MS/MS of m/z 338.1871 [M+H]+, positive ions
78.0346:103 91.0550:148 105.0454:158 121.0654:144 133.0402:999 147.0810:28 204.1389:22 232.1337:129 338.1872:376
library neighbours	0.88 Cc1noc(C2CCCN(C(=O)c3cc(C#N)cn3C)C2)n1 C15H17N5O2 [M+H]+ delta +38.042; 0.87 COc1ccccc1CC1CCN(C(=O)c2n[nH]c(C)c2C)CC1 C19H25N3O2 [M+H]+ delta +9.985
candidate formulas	C11H25FN7O2P (+2.0 ppm), C20H23N3O2 (+2.4 ppm), C17H27ClF3N (+4.2 ppm); 30 CHNOPSFCl formulas within 10 ppm
formula	C20H23N3O2
diagnostic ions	91.0550 = benzyl/tropylium
rdbe	11
smiles	COc1ccccc1CC1CCCN(C(=O)c2cc(C#N)cn2C)C1
instrument	Bruker timsTOF Pro 2
collision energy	stepped 20/40/60 eV
ccs	184.0
